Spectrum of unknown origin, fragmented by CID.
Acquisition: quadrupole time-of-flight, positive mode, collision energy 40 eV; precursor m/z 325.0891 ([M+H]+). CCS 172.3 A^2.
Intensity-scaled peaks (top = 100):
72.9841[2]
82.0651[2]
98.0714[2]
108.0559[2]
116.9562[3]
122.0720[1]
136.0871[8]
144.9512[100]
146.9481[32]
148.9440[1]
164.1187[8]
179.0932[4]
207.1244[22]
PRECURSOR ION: C14H18ClN4OS+
FORMULA: C14H17ClN4OS
RDBE: 8
SMILES: CCn1cnnc1C1CCN(C(=O)c2ccc(Cl)s2)CC1
